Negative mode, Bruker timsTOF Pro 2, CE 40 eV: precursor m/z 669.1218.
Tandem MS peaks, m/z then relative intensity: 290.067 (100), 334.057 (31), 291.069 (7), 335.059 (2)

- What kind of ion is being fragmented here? [2M-H]-
- Suggest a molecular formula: C13H15F2NO5S
